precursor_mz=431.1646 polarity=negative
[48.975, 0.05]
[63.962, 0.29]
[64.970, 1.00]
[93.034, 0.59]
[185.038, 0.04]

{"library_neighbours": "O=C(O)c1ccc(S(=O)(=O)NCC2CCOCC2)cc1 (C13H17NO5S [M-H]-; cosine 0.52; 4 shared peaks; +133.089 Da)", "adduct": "[M-H]-", "neutral_mass": "432.1719", "candidate_formulas": "C22H28N2O5S (0.0 ppm), C16H27F3N2O8 (-0.2 ppm), C25H27F3OS (-3.7 ppm), C13H29ClN6O8 (-3.8 ppm); 90 CHNOPSFCl formulas within 5 ppm", "formula": "C22H28N2O5S", "precursor_ion": "C22H27N2O5S-", "fragments": "185.038 C7H9N2O2S-; 93.034 C6H5O-; 64.970 HO2S-; 63.962 O2S-; 48.975 HOS-", "smiles": "COc1ccc(CCS(=O)(=O)NCC2CCN(C(=O)Oc3ccccc3)CC2)cc1", "instrument": "Orbitrap ID-X", "collision_energy": "NCE 60"}
